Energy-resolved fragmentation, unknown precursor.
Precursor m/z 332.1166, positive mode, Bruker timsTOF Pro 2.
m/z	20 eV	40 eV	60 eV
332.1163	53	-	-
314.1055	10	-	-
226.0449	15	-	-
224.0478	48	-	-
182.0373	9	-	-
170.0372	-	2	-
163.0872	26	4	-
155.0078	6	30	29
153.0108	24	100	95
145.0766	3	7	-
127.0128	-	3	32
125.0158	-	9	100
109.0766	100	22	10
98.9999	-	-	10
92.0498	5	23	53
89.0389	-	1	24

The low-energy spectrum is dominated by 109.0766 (C6H9N2+), the high-energy spectrum by 125.0158 (C7H6Cl+).
Question: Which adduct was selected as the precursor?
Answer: [M+H]+
Question: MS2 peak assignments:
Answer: 224.0478 C11H11ClNO2+; 163.0872 C9H11N2O+; 153.0108 C8H6ClO+; 125.0158 C7H6Cl+; 109.0766 C6H9N2+; 92.0498 C6H6N+; 89.0389 C7H5+
Question: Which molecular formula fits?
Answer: C17H18ClN3O2
Question: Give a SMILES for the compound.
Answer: Cc1cccc(C(=O)NCCC(=O)NCc2ccccn2)c1Cl
Question: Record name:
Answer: 3-[(2-chloro-3-methylphenyl)formamido]-N-[(pyridin-2-yl)methyl]propanamide
